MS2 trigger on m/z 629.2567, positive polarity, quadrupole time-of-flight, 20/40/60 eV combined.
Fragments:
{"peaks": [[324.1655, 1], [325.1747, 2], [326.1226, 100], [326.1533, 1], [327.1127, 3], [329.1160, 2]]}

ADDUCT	[2M+Na]+
NEUTRAL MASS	303.1331
FORMULA	C14H17N5O3
FRAGMENTS	326.1226 C14H17N5NaO3+
RDBE	9
